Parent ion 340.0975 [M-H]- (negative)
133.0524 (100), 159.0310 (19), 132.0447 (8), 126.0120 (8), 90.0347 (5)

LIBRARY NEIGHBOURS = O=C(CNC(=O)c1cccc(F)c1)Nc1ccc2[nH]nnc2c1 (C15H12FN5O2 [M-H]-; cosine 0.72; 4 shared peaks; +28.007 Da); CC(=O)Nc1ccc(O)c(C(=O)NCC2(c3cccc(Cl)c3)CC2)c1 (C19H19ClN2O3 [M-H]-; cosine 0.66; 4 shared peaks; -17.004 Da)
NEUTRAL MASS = 341.1043
FORMULA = C17H16ClN5O
GROUPS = amide, aniline nitrogen, benzene ring, pyridine, pyrrolidine, imidazole, aryl chloride
SMILES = O=C(Nc1nc2cnccc2[nH]1)C1CCN(c2ccccc2Cl)C1
INSTRUMENT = Bruker timsTOF Pro 2
COLLISION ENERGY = 60 eV
CCS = 180.2
